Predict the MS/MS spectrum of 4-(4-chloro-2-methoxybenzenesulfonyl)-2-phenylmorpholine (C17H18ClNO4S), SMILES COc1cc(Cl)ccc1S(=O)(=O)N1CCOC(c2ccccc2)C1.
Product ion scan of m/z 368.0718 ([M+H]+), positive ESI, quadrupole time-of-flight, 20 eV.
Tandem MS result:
+++ > 30 %: m/z 146.097 [C10H12N+]; 163.100 [C10H13NO+]
++ 5–30 %: m/z 105.070 [C8H9+]; 129.070 [C10H9+]; 132.081 [C9H10N+]; 204.973 [C7H6ClO3S+]; 248.015 [C9H11ClNO3S+]; 368.072 [C17H19ClNO4S+]
+ ≤ 5 %: m/z 178.087
CCS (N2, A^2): 181.5
